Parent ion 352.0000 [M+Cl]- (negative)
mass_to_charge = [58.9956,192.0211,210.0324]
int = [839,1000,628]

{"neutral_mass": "317.0311", "formula": "C13H16ClNO2S2", "fragments": "210.0324 C10H9ClNO2-; 58.9956 C2H3S-", "smiles": "O=C(NCC1(O)CSCCSC1)c1cccc(Cl)c1", "instrument": "Orbitrap ID-X", "collision_energy": "NCE 60%"}
